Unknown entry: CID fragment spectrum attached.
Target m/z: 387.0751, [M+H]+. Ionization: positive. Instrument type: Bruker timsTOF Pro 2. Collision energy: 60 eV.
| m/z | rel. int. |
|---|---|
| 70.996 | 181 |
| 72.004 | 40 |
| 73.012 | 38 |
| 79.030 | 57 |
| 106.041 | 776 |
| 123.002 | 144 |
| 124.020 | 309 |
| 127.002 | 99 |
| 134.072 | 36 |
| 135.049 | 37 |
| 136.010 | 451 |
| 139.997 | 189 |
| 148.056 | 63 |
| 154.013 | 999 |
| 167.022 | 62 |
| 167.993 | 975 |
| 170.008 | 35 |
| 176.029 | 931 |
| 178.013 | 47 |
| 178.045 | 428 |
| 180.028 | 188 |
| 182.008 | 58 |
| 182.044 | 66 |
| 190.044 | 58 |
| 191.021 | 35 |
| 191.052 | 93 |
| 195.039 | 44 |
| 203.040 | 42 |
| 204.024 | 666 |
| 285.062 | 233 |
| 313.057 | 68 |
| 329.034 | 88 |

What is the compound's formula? C18H15FN4OS2. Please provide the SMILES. Cc1nc(-c2ncccn2)sc1C(=O)N1CCCSc2ccc(F)cc21.
